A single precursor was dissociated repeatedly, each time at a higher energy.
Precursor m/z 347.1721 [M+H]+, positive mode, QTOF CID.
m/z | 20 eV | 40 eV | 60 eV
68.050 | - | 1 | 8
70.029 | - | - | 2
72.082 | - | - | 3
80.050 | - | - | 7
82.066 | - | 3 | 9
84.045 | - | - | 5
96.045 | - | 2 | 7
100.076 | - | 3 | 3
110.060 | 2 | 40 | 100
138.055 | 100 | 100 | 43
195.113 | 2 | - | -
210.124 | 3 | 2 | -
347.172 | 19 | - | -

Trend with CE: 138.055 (C7H8NO2+) dominant early, 110.060 (C6H8NO+) dominant late.
Q: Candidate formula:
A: C17H22N4O4
Q: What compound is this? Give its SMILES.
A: C1(C)CN(C(=O)CCc2cc(C)on2)CC(c2nc(C3CC3)no2)O1
